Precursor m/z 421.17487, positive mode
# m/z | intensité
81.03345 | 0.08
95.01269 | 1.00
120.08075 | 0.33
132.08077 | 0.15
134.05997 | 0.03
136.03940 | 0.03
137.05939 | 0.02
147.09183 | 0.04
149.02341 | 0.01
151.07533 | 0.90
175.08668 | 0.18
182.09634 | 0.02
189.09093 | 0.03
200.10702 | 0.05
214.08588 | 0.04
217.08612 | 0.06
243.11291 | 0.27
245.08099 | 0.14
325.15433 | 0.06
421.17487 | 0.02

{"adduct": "[M+H]+", "formula": "C24H24N2O5", "fragments": "325.15433 C19H21N2O3+, 243.11291 C14H15N2O2+, 200.10702 C13H14NO+, 175.08668 C10H11N2O+, 151.07533 C9H11O2+, 132.08077 C9H10N+, 120.08075 C8H10N+, 95.01269 C5H3O2+", "smiles": "COc1ccc(CC(=O)Nc2ccc3c(c2)CN(C(=O)c2ccco2)CC3)cc1OC", "instrument": "Orbitrap ID-X", "collision_energy": "45% (normalized)"}
